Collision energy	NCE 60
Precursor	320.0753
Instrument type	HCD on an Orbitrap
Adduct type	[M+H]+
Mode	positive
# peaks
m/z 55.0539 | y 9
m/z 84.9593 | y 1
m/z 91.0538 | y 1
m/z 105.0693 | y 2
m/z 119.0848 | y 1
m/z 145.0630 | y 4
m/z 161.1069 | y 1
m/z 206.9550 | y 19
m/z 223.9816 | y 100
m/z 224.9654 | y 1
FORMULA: C15H18BrN3
SMILES: Brc1ccc2ncnc(NC3CCCCCC3)c2c1
NAME: N-(6-bromo-4-quinazolinyl)-N-cycloheptylamine
